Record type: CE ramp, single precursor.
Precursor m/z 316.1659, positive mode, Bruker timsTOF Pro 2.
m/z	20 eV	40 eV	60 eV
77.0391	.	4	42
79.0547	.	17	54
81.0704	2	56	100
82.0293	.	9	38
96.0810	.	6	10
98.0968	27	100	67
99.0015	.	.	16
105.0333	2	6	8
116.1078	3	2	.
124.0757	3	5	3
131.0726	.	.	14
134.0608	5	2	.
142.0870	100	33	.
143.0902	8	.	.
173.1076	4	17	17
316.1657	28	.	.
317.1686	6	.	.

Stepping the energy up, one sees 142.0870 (C7H12NO2+) lose its lead to 81.0704 (C6H9+).
1. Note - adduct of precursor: [M+H]+
2. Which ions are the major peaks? 142.0870 C7H12NO2+; 131.0726 C9H9N+; 98.0968 C6H12N+; 82.0293 C4H4NO+; 81.0704 C6H9+; 79.0547 C6H7+; 77.0391 C6H5+
3. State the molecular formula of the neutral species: C17H21N3O3
4. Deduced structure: Cc1noc(-c2ccccc2)c1NC(=O)N1CC(C)CC(O)C1
